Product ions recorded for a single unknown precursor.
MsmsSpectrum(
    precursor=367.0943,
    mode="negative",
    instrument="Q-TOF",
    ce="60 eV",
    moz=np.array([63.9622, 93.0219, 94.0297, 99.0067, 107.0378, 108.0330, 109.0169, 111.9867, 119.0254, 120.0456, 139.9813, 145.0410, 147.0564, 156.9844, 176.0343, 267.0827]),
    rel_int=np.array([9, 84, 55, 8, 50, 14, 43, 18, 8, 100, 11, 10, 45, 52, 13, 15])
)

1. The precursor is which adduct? [M-H]-
2. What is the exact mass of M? 368.1018
3. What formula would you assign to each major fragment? 139.9813 C5H2NO2S-, 111.9867 C4H2NOS-, 107.0378 C6H5NO-, 94.0297 C5H4NO-, 93.0219 C5H3NO-
4. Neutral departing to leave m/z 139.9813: C9H16F3NO2
5. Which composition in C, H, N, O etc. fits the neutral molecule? C14H19F3N2O4S
6. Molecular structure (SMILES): c1nc(OCC(F)(F)F)ccc1S(=O)(=O)NC1CCC(CO)CC1
